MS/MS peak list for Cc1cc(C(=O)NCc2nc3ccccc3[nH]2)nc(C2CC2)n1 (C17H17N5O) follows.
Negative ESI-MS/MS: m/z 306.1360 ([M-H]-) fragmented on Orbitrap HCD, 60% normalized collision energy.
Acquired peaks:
Big peaks:
41.9980
Mid-size peaks:
117.0451,144.0559
Small peaks:
142.0402,147.0555,172.0509,176.0819
